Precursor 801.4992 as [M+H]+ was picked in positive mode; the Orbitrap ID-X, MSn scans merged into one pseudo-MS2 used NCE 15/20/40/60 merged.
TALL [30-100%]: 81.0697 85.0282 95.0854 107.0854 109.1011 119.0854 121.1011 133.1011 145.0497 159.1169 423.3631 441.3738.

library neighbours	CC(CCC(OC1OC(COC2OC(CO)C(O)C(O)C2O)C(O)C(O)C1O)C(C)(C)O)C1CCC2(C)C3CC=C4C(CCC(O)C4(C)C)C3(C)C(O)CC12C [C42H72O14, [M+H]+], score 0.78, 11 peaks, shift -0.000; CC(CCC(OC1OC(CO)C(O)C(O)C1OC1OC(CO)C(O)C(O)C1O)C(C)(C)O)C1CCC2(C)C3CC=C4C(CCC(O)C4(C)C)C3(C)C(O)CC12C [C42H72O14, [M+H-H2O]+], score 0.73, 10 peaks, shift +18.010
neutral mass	800.4922
formula	C42H72O14
fragments	441.3738 C30H49O2+, 145.0497 C6H9O4+, 119.0854 C9H11+, 95.0854 C7H11+, 85.0282 C4H5O2+
class	Lipids and lipid-like molecules > Steroids and steroid derivatives > Steroidal glycosides
smiles	CC(CCC(O)C(C)(C)O)C1CCC2(C)C3CC=C4C(CCC(OC5OC(COC6OC(CO)C(O)C(O)C6O)C(O)C(O)C5O)C4(C)C)C3(C)C(O)CC12C
name	Mogroside II-A2
